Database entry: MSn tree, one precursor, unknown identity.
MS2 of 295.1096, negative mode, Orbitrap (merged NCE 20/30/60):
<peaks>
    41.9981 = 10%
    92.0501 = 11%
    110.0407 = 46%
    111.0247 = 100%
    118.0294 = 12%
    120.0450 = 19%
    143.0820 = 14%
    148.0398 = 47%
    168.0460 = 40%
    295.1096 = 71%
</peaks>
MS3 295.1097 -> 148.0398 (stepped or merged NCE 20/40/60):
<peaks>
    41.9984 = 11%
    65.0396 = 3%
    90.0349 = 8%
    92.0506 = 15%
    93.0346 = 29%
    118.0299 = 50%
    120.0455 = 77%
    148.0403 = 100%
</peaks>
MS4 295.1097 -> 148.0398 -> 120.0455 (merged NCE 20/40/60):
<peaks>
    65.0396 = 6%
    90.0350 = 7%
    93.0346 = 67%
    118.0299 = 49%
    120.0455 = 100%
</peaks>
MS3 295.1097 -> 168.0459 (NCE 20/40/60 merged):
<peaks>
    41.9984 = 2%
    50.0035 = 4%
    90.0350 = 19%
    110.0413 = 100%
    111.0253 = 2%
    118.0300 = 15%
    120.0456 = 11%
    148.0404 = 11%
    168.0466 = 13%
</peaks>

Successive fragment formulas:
C14H16FN2O4- -(C6H10FNO2)-> C8H6NO2- -(CO)-> C7H6NO-
Give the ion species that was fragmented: [M-H]-
What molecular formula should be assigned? C14H17FN2O4
Annotated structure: NC(=O)C1(O)CCN(C(=O)COc2ccccc2F)CC1
